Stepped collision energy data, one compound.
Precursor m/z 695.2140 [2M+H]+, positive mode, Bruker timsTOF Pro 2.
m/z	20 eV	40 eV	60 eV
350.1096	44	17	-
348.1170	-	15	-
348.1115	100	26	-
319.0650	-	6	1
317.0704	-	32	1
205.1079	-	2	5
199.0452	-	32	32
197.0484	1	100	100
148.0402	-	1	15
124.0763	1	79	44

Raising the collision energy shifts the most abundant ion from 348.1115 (C17H19ClN3O3+) to 197.0484 (C9H10ClN2O+).
Fragments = 348.1115 C17H19ClN3O3+, 197.0484 C9H10ClN2O+, 148.0402 C8H6NO2+, 124.0763 C7H10NO+
Formula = C17H18ClN3O3
Smiles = CNC(=O)c1ccc(Cl)c(NCC(=O)Nc2ccccc2OC)c1
